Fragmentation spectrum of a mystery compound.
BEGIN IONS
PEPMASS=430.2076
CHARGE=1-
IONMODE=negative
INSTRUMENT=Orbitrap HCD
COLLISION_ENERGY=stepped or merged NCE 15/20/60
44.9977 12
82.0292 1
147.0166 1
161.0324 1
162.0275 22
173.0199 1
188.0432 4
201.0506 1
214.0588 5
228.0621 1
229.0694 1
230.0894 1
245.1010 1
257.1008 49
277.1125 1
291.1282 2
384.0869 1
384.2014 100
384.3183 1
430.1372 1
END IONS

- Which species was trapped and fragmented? [M+HCOO]-
- Formula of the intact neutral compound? C18H26F3N5O
- Structure, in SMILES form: C1CCCCCN1C(=O)CN1CCC(Nc2cc(C(F)(F)F)ncn2)CC1
